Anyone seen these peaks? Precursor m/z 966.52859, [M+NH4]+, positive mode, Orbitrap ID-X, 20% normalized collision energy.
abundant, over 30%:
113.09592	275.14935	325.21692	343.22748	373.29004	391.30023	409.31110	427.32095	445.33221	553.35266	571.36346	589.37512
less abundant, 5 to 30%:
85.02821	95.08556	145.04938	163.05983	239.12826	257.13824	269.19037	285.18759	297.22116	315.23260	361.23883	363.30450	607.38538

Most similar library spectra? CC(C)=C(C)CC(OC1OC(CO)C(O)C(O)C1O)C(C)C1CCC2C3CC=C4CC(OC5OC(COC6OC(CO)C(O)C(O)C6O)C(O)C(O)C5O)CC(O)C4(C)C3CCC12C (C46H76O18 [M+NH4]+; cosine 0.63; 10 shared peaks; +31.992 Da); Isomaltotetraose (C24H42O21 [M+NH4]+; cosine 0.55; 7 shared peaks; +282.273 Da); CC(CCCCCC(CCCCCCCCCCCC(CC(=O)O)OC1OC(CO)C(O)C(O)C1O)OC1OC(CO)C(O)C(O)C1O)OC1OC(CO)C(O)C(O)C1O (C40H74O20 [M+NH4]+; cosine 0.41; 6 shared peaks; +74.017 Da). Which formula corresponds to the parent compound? C46H76O20. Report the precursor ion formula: C46H80NO20+. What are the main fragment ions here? 571.36346 C34H51O7+; 445.33221 C28H45O4+; 427.32095 C28H43O3+; 409.31110 C28H41O2+; 113.09592 C7H13O+. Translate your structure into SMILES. CC(C)=C(C)CC(O)C(C)C1CCC2C3C4OC4C4(O)CC(OC5OC(CO)C(OC6OC(CO)C(OC7OC(CO)C(O)C(O)C7O)C(O)C6O)C(O)C5O)CC(O)C4(C)C3CCC12C.
